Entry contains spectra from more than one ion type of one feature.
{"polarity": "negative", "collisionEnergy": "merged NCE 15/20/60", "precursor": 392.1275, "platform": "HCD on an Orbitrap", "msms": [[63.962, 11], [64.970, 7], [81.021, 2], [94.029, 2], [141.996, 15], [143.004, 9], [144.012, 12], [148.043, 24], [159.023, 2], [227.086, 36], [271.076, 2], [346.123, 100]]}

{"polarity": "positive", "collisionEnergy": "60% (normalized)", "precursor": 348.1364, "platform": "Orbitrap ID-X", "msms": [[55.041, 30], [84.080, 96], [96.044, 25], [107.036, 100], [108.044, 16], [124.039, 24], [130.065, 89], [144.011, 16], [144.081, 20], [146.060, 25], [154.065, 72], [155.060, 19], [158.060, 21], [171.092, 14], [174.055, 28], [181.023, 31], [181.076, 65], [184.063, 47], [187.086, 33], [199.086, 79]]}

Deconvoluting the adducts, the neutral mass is 347.1293 from 392.1275 as [M+HCOO]-; 347.1291 from 348.1364 as [M+H]+.
Formula: C17H21N3O3S
Interpreted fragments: from the [M+H]+ precursor, 199.086 C12H11N2O+, 184.063 C11H8N2O+, 181.076 C12H9N2+, 107.036 C6H5NO+, 84.080 C5H10N+
Suggested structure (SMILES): Cn1cc(S(=O)(=O)N2CCCCC2)cc1C(=O)Nc1ccccc1
Putative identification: 1-METHYL-N-PHENYL-4-(PIPERIDINE-1-SULFONYL)-1H-PYRROLE-2-CARBOXAMIDE
